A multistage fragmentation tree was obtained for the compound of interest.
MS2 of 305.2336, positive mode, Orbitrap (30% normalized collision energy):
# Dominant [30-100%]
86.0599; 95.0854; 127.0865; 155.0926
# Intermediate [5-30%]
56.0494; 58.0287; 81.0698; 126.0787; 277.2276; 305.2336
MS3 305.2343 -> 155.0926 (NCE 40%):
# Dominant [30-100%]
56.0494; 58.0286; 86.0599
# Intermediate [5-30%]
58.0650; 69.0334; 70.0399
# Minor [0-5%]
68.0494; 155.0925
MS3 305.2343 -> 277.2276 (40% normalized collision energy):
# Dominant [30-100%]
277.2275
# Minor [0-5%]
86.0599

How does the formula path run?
C17H29N4O+ -(C11H18)-> C6H11N4O+
C17H29N4O+ -(N2)-> C17H29N2O+
adduct: [M+H]+
formula: C17H28N4O
smiles: c1cn(C2COCC2NC2CCC3(CCCCC3)CC2)nn1
name: (3R,4S)-N-{spiro[5.5]undecan-3-yl}-4-(1H-1,2,3-triazol-1-yl)oxolan-3-amine
